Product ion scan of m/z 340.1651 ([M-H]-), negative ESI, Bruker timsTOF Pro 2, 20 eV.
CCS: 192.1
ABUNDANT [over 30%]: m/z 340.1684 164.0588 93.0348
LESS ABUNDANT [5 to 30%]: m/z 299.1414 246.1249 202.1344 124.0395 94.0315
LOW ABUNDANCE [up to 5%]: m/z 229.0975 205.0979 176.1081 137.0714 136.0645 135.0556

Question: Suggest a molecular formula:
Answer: C19H23N3O3
Question: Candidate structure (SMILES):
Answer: C1CC1c1onc(C)c1NC(=O)N1CCC(Oc2ccccc2)CC1
Question: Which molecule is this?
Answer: N-(5-cyclopropyl-3-methyl-1,2-oxazol-4-yl)-4-phenoxypiperidine-1-carboxamide
